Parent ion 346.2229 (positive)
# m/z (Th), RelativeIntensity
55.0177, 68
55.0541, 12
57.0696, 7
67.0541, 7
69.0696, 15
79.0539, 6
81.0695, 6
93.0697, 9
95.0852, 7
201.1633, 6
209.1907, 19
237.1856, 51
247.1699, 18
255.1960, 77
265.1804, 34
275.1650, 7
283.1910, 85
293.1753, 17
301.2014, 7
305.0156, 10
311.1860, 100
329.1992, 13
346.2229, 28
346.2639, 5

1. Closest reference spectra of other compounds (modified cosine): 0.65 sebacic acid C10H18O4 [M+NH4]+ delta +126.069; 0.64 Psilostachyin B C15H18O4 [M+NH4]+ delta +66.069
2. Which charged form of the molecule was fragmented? [M+NH4]+
3. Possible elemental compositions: C17H28O6 (+1.5 ppm), C14H29FO7 (-2.0 ppm), C11H21FN10O (+2.1 ppm); 17 CHNOPSFCl formulas within 5 ppm
4. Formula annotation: C17H28O6
5. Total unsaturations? 4
6. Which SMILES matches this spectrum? O=C1CCC(C(=O)O)(C(CCCCCCCCCC)C(=O)O)O1
7. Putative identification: Spiculisporic acid
8. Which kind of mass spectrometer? Orbitrap ID-X
9. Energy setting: stepped or merged NCE 15/20/60
